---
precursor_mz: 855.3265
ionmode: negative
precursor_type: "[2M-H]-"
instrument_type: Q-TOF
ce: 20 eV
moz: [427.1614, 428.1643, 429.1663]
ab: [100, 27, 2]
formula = C19H23F3N4O4
